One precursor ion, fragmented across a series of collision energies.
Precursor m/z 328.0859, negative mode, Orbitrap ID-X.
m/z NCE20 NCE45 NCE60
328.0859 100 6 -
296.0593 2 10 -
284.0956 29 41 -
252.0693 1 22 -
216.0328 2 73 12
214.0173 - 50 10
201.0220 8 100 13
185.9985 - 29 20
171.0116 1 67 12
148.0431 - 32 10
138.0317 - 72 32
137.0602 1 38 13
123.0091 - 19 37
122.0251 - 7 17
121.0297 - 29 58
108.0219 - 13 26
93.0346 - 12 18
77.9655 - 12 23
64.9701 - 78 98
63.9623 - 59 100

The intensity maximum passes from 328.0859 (C14H18NO6S-) at low energy to 63.9623 (O2S-) at high energy.
Q: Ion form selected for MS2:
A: [M-H]-
Q: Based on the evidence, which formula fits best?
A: C14H19NO6S
Q: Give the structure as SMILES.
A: COc1ccc(S(=O)(=O)N2CCC(C(=O)O)CC2)c(OC)c1
